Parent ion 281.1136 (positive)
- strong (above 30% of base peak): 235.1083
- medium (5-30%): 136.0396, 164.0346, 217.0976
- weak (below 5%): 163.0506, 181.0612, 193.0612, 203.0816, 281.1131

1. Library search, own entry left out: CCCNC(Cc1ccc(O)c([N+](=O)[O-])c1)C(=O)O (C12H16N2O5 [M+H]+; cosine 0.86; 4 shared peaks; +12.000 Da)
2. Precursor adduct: [M+H]+
3. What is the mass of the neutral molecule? 280.1059
4. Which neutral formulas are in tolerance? C13H16N2O5 (+1.4 ppm), C16H15F3O (-4.2 ppm), C13H17ClN4O (-9.9 ppm); 25 CHNOPSFCl formulas within 10 ppm
5. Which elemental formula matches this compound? C13H16N2O5
6. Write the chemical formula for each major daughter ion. 235.1083 C12H15N2O3+; 217.0976 C12H13N2O2+; 181.0612 C8H9N2O3+; 164.0346 C8H6NO3+; 136.0396 C7H6NO2+
7. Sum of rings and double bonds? 7
8. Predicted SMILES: CCCC(NC(=O)c1cccc(C(=O)OC)n1)C(=O)O
9. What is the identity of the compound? 2-{[6-(methoxycarbonyl)pyridin-2-yl]formamido}pentanoic acid
10. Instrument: Bruker timsTOF Pro 2
11. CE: 20 eV
12. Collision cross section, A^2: 166.7
